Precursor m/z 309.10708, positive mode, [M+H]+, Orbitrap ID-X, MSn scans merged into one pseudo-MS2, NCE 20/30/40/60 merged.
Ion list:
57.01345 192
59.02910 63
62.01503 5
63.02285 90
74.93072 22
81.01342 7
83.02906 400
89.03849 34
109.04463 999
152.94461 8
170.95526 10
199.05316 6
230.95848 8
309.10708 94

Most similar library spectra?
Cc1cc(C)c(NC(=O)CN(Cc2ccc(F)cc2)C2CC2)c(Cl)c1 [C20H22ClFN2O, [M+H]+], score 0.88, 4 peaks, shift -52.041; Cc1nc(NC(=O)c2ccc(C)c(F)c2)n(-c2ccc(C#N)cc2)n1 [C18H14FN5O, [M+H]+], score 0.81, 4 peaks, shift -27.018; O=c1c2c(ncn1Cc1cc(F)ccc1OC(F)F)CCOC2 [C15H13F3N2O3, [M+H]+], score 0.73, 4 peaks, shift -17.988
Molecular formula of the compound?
C15H17FN2O2S
MS2 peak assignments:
109.04463 C7H6F+, 89.03849 C7H5+
Anything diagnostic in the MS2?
109.04463 = fluorobenzyl
Canonical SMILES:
c1cc(CCNCc2ccc(F)cc2)ccc1S(N)(=O)=O
